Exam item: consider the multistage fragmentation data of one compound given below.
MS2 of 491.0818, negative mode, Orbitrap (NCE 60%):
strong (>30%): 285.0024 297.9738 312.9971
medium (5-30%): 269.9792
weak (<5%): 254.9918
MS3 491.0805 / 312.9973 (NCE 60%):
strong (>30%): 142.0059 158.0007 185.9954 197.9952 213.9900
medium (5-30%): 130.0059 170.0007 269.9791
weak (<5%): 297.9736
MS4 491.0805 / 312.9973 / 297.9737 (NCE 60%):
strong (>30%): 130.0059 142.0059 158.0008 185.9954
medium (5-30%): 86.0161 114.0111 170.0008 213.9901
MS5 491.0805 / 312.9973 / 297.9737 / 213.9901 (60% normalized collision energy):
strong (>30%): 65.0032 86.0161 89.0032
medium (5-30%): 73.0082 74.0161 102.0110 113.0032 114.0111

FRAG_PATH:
C22H19O13-, minus C7H14O5 gives C15H5O8-, minus CH3 gives C14H2O8-
adduct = [M-H]-
formula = C22H20O13
class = Hydrolyzable tannins
smiles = COc1c(O)cc2c(=O)oc3c(OC)c(OC4OC(CO)C(O)C(O)C4O)cc4c(=O)oc1c2c34
name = 3,3'-Di-O-Methylellagic Acid 4'-Glucoside
reported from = Tamarix senegalensis, Tamarix nilotica and others
